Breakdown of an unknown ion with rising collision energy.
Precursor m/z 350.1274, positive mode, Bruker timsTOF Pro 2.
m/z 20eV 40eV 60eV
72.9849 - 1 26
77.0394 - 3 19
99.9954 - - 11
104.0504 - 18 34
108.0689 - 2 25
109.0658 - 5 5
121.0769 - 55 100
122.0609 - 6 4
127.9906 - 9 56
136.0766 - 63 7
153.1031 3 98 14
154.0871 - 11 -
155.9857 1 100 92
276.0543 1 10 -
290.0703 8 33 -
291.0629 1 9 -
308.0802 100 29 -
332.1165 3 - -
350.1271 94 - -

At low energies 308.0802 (C14H15ClN3O3+) dominates the spectrum; 121.0769 (C7H9N2+) does so at high energies.
Which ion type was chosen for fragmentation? [M+H]+. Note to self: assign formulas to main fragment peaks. 308.0802 C14H15ClN3O3+, 290.0703 C14H13ClN3O2+, 276.0543 C13H11ClN3O2+, 155.9857 C6H3ClNO2+, 153.1031 C8H13N2O+, 136.0766 C8H10NO+, 127.9906 C5H3ClNO+, 121.0769 C7H9N2+. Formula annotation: C17H20ClN3O3. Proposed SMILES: COCCc1ccnc(NC(=O)c2cnc(OC(C)C)c(Cl)c2)c1.
